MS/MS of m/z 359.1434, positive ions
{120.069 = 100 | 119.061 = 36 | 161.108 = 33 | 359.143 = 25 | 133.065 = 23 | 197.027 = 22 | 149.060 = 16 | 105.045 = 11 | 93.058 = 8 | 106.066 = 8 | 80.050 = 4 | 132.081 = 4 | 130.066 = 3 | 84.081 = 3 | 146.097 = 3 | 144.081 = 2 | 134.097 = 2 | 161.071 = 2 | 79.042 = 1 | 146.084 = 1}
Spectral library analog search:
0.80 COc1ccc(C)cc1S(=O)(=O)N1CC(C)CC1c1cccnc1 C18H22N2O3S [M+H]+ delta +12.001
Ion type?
[M+H]+
Formula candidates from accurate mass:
C15H25ClF2O5 (+0.7 ppm), C16H20F6O2 (-1.7 ppm), C19H22N2O3S (+2.8 ppm); 88 CHNOPSFCl formulas within 10 ppm
Neutral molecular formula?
C19H22N2O3S
From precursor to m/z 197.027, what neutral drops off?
C10H14N2
Best-matching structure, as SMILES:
c1ncccc1C1CC(C)CN1S(=O)(=O)c1ccc2c(c1)CC(C)O2
Instrument:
Bruker timsTOF Pro 2
Collision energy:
40 eV
Collision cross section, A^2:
190.1
